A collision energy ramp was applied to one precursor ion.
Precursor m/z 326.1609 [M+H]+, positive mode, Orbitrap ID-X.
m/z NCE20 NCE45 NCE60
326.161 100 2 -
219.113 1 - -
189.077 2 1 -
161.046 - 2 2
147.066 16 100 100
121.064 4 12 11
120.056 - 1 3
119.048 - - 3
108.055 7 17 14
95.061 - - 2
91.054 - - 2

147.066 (C7H7N4+) becomes the base peak at high energy, while 326.161 (C17H20N5O2+) holds that role at low energy.
{"fragments": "147.066 C7H7N4+; 121.064 C8H9O+", "formula": "C17H19N5O2", "smiles": "COc1cccc(CNC(=O)CCNc2cnc3cnccn23)c1", "name": "3-({IMIDAZO[1,2-A]PYRAZIN-3-YL}AMINO)-N-[(3-METHOXYPHENYL)METHYL]PROPANAMIDE"}
